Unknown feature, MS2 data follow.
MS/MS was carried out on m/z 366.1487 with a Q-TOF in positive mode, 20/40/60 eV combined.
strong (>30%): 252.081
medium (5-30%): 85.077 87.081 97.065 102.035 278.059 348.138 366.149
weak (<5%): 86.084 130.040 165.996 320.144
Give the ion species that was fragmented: [M+H]+. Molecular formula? C17H23N3O4S. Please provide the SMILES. c1(S(=O)(=O)N2CCN(C(=O)C(C)(O)CCC)CC2)ccc(C#N)cc1.
